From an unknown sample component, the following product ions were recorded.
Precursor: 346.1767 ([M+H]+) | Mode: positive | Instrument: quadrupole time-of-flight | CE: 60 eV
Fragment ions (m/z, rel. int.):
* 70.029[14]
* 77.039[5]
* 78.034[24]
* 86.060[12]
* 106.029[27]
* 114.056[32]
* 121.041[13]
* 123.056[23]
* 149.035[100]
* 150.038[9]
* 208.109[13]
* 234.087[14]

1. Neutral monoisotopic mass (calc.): 345.1689
2. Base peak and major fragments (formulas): 234.087 C11H12N3O3+; 149.035 C7H5N2O2+; 123.056 C6H7N2O+; 121.041 C6H5N2O+; 114.056 C5H8NO2+; 106.029 C6H4NO+; 78.034 C5H4N+; 70.029 C3H4NO+
3. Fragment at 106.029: C6H4NO+
4. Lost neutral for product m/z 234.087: C7H12O
5. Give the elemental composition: C18H23N3O4
6. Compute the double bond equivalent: 9
7. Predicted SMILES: N1(C(=O)c2ccc(NC(=O)C3CCOC3C3CC3)nc2)CCOCC1
